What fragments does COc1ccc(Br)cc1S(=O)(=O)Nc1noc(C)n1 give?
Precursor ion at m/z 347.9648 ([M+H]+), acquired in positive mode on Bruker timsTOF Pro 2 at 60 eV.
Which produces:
m/z: 75.0229, I: 322, label: C6H3+;
m/z: 76.0306, I: 519, label: C6H4+;
m/z: 77.0389, I: 183, label: C6H5+;
m/z: 78.0463, I: 580, label: C6H6+;
m/z: 154.9496, I: 999, label: C6H4Br+;
m/z: 169.9366, I: 199
CCS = 165.4
